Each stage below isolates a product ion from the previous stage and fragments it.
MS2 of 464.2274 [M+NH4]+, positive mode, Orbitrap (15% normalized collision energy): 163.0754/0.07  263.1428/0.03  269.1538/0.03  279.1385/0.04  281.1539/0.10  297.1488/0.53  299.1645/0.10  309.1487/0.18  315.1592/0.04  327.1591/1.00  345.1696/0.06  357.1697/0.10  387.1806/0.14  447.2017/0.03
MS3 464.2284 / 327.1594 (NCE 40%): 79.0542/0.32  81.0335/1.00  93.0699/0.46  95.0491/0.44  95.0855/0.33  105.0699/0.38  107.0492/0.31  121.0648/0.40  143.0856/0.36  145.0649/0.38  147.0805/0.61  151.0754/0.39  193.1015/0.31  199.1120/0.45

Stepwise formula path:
C24H34NO8+, minus C4H11NO4 gives C20H23O4+
Formula	C24H30O8
Np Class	Terpenoids / Diterpenoids
Smiles	CC(=O)OCC12C(=O)CC(C)C3(CC(c4ccoc4)OC3OC(C)=O)C1CCCC21CO1
Name	Gnaphalidin
Reported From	Teucrium gnaphalodes
